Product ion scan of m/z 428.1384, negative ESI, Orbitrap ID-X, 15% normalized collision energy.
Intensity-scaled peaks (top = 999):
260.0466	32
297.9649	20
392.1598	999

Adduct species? [M+Cl]-. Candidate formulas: C22H23N3O4 (+0.4 ppm), C16H28ClF4NO3 (-1.0 ppm), C10H23F4N9OS (+1.9 ppm), C11H26ClF2N7O4 (-3.3 ppm); 49 CHNOPSFCl formulas within 5 ppm. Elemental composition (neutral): C22H23N3O4. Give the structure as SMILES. C#Cc1cccc(Nc2ncnc3cc(OCCOC)c(OCCOC)cc23)c1. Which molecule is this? Erlotinib.
